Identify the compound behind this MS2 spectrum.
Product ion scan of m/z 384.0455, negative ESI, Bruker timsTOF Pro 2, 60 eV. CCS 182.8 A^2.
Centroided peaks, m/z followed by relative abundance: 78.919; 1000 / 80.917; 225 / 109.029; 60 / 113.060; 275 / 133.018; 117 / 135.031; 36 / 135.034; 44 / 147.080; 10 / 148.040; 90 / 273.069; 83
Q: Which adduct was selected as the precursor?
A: [M-H]-
Q: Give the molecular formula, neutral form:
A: C16H20BrNO5
Q: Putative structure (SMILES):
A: COc1cc(Br)c(CNC(=O)C2(C(=O)O)CC2(C)C)cc1OC
Q: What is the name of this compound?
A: 1-{[(2-bromo-4,5-dimethoxyphenyl)methyl]carbamoyl}-2,2-dimethylcyclopropane-1-carboxylic acid
